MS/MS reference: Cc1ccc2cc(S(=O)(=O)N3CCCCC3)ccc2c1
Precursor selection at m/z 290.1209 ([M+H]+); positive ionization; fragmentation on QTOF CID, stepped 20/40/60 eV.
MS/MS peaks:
mz:84.081 int:26 <C5H10N+>
mz:115.055 int:50
mz:141.071 int:100 <C11H9+>
mz:205.032 int:31 <C11H9O2S+>
mz:290.122 int:28 <C16H20NO2S+>
CCS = 165.8
